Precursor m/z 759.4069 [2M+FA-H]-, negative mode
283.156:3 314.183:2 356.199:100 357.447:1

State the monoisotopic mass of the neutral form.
357.2052
Based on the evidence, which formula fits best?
C20H27N3O3
What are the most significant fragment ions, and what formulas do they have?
356.199 C20H26N3O3-
Instrument:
Bruker timsTOF Pro 2
Collision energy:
60 eV
CCS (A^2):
271.0
